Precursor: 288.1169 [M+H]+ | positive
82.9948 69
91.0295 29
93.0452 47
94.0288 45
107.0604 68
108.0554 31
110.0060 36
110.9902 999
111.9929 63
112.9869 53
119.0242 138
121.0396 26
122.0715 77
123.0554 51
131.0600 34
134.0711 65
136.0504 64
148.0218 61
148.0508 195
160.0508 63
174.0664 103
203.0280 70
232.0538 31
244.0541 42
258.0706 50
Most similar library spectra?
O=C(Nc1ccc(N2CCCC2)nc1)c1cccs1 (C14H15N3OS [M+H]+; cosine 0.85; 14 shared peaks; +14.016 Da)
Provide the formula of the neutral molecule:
C15H17N3OS
Functional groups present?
amide; pyridine; piperidine; thiophene
Annotated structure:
O=C(Nc1ccc(N2CCCCC2)nc1)c1cccs1
Instrument:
Bruker timsTOF Pro 2
Collision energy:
60 eV
CCS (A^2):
171.4
